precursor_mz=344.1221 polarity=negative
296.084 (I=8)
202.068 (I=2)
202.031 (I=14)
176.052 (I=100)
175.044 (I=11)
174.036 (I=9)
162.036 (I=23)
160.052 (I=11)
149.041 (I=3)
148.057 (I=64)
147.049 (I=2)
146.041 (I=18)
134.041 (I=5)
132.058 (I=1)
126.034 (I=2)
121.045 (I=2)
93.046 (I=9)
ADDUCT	[M-H]-
NEUTRAL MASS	345.1289
FORMULA	C18H17F2N3O2
FRAGMENTS	296.084 C16H11FN3O2-, 202.031 C11H5FNO2-, 176.052 C10H7FNO-, 175.044 C10H6FNO-, 174.036 C10H5FNO-, 162.036 C9H5FNO-, 160.052 C8H6N3O-, 93.046 C5H5N2-
SMILES	O=C(CNC(=O)C1(c2ccc(F)cc2F)CCC1)Nc1cccnc1
INSTRUMENT	Bruker timsTOF Pro 2
COLLISION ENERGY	40 eV
CCS	182.6
